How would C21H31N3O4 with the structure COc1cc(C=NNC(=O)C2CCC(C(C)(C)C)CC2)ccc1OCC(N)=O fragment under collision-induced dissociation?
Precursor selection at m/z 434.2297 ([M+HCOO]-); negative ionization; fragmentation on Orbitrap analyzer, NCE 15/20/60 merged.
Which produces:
strong (>30%): 133.0158 148.0392 [C8H6NO2-] 388.2222 [C21H30N3O4-]
medium (5-30%): 44.9975 330.1929
weak (<5%): 105.0210 [C6H3NO-] 132.0318 149.0343
